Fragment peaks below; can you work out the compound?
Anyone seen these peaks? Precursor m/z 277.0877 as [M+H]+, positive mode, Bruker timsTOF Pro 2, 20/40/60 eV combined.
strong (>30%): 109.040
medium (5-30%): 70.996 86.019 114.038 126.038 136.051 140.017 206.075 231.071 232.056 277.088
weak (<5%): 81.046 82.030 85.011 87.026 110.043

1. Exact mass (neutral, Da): 276.0793
2. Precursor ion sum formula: C11H13N6OS+
3. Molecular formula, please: C11H12N6OS
4. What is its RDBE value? 9
5. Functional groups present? pyrazole; thiazole
6. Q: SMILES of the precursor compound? Cc1nc(Cn2nnc3c(cnn3C)c2=O)sc1C
7. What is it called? 3-[(4,5-dimethyl-1,3-thiazol-2-yl)methyl]-7-methyl-3H,4H,7H-pyrazolo[3,4-d][1,2,3]triazin-4-one
